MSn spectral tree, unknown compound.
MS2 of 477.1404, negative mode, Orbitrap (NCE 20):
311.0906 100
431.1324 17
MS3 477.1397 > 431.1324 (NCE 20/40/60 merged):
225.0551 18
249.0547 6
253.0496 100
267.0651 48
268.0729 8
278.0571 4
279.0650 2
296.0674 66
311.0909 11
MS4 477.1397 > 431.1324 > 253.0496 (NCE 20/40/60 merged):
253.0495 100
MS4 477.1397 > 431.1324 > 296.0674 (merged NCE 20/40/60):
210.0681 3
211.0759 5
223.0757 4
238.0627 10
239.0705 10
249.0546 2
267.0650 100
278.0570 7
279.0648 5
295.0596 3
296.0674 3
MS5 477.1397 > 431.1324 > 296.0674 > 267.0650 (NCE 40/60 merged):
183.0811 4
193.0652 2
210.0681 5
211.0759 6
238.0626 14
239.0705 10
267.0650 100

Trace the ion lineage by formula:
C23H25O11- -(CH2O2)-> C22H23O9- -(C7H14O5)-> C15H9O4-
C23H25O11- -(CH2O2)-> C22H23O9- -(C5H11O4)-> C17H12O5- -(CHO)-> C16H11O4-
Name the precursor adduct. [M+HCOO]-
Molecular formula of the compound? C22H24O9
Which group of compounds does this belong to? Anthracenes
Pathway, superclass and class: Polyketides; Polycyclic aromatic polyketides; Anthraquinones and anthrones
Structure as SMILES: COc1c(O)ccc2c1C(=O)c1c(O)cc(C)cc1C2C1OC(CO)C(O)C(O)C1O
Structure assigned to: Homonataloin B
